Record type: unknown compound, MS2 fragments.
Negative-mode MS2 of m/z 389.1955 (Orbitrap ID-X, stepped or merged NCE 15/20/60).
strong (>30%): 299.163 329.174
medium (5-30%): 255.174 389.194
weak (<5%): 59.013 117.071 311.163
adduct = [M-H]-
formula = C22H30O6
smiles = C(C)(=O)OC1C=C(C(=O)O)C2(CO)CCC(C)C(C)(CCc3ccoc3)C2C1
